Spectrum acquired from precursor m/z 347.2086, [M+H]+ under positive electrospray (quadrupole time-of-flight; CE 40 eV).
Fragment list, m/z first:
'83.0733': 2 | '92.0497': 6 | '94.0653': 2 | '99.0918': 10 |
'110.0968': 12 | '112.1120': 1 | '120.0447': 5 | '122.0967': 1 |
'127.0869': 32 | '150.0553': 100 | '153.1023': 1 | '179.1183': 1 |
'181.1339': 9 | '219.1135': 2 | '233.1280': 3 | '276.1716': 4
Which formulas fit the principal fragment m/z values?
150.0553 C8H8NO2+, 127.0869 C6H11N2O+, 110.0968 C7H12N+
The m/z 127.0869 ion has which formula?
C6H11N2O+
Give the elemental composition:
C18H26N4O3
Which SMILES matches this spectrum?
c1cc(C)nc(OC)c1C(=O)NC1CCN(C2CCN(C)C2=O)CC1
Putative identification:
2-methoxy-6-methyl-N-[1-(1-methyl-2-oxopyrrolidin-3-yl)piperidin-4-yl]pyridine-3-carboxamide
